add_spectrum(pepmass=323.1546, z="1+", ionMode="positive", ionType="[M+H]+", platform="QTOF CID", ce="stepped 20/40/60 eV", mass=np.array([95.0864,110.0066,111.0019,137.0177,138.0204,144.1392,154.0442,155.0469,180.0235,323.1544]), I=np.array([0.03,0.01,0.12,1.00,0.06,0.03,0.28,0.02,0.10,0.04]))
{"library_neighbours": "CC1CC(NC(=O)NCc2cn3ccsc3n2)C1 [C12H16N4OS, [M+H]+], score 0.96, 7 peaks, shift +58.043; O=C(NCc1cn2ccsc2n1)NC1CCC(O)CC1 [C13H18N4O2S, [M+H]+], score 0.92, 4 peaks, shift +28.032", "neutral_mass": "322.1463", "formula": "C15H22N4O2S", "smiles": "COCCC1(CNC(=O)NCc2cn3ccsc3n2)CCC1"}
